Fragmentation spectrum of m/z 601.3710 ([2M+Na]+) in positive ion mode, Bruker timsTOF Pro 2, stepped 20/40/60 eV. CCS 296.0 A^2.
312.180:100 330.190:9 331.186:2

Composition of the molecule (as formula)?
C15H23N5O
